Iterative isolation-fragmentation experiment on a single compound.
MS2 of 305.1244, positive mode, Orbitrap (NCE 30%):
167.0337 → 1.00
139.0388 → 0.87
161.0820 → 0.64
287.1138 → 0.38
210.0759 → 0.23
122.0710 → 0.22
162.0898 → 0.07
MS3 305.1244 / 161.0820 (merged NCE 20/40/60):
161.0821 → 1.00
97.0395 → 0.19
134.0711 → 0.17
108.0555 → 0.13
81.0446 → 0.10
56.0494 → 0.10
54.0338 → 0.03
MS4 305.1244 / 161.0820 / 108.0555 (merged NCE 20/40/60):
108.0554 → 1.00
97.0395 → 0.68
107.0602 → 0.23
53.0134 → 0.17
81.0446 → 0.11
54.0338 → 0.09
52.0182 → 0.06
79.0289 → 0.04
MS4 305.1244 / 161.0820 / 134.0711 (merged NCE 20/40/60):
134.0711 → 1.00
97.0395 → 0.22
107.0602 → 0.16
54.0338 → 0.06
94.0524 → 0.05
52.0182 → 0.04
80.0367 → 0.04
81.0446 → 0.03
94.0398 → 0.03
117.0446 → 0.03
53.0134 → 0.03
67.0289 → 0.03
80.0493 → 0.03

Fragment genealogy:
C14H17N4O4+, minus C6H8O4 gives C8H9N4+, minus C3H3N gives C5H6N3+
C14H17N4O4+, minus C6H8O4 gives C8H9N4+, minus CHN gives C7H8N3+
- Which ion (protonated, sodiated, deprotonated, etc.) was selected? [M+H]+
- What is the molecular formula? C14H16N4O4
- Predicted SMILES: Cc1cc(=O)c(OCC(=O)NCCNc2ncccn2)co1
